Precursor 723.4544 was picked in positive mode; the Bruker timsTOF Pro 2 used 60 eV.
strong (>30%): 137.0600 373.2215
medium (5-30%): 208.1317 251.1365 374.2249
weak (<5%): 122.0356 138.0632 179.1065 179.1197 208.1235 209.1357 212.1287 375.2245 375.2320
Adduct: [2M+Na]+
Formula: C18H30N4O3
Fragments: 373.2215 C18H30N4NaO3+, 251.1365 C11H20N2NaO3+, 208.1317 C10H19NNaO2+, 137.0600 C8H9O2+
Smiles: Cc1c(C(C)NC(=O)N(CC2CCCO2)CC2CCCO2)cnn1C
